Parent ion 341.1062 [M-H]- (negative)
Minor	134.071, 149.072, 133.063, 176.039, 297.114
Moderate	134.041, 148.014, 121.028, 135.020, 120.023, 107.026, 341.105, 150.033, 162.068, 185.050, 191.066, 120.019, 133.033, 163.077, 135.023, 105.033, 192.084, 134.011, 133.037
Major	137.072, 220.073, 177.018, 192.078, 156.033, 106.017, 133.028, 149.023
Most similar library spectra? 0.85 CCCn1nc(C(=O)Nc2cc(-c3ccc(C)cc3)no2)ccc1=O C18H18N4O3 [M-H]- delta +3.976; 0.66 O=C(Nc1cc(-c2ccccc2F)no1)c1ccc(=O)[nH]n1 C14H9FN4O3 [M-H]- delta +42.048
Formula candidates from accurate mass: C17H15FN4O3 (+1.9 ppm), C14H25ClFO4P (-8.3 ppm), C13H11FN10O (+9.8 ppm); 77 CHNOPSFCl formulas within 10 ppm
Composition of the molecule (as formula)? C17H15FN4O3
What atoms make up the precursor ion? C17H14FN4O3-
Substance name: N-[3-(2-fluorophenyl)-1,2-oxazol-5-yl]-6-oxo-1-propyl-1,6-dihydropyridazine-3-carboxamide
Propose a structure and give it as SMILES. CCCn1nc(C(=O)Nc2cc(-c3ccccc3F)no2)ccc1=O
Which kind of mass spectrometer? Bruker timsTOF Pro 2
CE: 40 eV
Collision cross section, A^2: 187.3
